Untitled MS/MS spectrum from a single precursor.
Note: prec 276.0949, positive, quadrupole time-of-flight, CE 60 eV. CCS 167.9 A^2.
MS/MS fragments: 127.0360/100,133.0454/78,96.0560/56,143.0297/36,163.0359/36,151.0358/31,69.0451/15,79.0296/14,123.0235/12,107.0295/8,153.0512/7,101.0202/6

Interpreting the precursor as [M+H]+ gives M = 276.0949 - 1.0073, i.e. 275.0876 Da.
Taking C14H11F2N3O from the 27 candidates at 10 ppm (+2.2 ppm error, RDBE 10).
Given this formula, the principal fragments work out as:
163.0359 C10H5F2+, loss of C4H7N3O
153.0512 C9H7F2+, loss of C5H5N3O
151.0358 C9H5F2+, loss of C5H7N3O
143.0297 C10H4F+, loss of C4H8FN3O
127.0360 C7H5F2+, loss of C7H7N3O
107.0295 C7H4F+, loss of C7H8FN3O
96.0560 C4H6N3+, loss of C10H6F2O
79.0296 C4H3N2+, loss of C10H9F2NO
Bond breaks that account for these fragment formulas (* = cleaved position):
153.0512 *C1CC1c1ccc(F)cc1F
151.0358 *C1CC1c1ccc(F)cc1F
127.0360 *C(*)c1ccc(F)cc1F
96.0560 *Nc1cnccn1
The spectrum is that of 2-(2,4-difluorophenyl)-N-(pyrazin-2-yl)cyclopropane-1-carboxamide, C14H11F2N3O, SMILES O=C(Nc1cnccn1)C1CC1c1ccc(F)cc1F.
Isomers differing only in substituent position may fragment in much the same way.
